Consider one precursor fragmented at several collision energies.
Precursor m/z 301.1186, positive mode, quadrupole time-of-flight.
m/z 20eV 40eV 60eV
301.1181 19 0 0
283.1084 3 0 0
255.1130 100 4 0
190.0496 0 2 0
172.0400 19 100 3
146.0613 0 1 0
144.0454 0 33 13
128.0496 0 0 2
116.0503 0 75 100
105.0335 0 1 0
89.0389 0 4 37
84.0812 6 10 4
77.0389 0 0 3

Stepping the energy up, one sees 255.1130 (C15H15N2O2+) lose its lead to 116.0503 (C8H6N+).
So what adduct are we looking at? [M+H]+. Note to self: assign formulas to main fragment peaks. 255.1130 C15H15N2O2+, 172.0400 C10H6NO2+, 144.0454 C9H6NO+, 116.0503 C8H6N+, 84.0812 C5H10N+. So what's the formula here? C16H16N2O4. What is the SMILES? O=C(O)C1CCCCN1C(=O)c1coc(-c2ccccc2)n1.
